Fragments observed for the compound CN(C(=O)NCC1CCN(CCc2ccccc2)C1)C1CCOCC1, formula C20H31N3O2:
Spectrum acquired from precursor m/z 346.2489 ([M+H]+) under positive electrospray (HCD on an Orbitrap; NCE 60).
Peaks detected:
43.0177(3)
57.0696(5)
67.0539(8)
79.0539(4)
83.0488(7)
85.0645(4)
103.0539(3)
105.0695(100)
139.0864(10)
231.1495(9)
